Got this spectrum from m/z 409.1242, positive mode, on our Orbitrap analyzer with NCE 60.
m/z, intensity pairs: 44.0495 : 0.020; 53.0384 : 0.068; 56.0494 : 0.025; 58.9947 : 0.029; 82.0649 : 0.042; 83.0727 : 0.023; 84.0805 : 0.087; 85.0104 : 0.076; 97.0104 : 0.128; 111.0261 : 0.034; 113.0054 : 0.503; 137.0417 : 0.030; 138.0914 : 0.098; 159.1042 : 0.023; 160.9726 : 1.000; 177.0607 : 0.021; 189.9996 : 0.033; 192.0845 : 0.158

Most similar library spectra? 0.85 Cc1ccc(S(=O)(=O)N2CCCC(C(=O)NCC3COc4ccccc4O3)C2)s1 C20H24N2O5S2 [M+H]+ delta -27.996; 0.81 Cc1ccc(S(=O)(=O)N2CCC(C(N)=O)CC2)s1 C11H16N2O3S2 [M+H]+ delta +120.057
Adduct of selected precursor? [M+H]+
Neutral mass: 408.1177
Determine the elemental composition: C19H24N2O4S2
What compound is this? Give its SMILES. COc1ccc(NC(=O)C2CCCN(S(=O)(=O)c3ccc(C)s3)C2)cc1C
